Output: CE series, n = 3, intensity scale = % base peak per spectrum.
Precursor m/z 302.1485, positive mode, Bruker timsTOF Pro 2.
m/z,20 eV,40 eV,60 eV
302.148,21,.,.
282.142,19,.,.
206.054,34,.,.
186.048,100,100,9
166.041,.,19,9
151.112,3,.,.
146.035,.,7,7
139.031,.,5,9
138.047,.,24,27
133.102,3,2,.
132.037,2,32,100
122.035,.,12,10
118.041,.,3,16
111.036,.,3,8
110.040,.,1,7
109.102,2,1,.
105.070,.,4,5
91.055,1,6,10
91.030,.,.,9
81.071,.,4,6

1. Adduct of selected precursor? [M+H]+
2. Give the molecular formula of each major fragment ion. 282.142 C14H18F2N3O+, 206.054 C7H7F3N3O+, 186.048 C7H6F2N3O+, 166.041 C7H5FN3O+, 122.035 C5H4N3O+, 91.055 C7H7+
3. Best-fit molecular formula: C14H18F3N3O
4. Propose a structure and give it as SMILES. O=C(Nc1c[nH]nc1C(F)(F)F)C1CC1C1CCCCC1
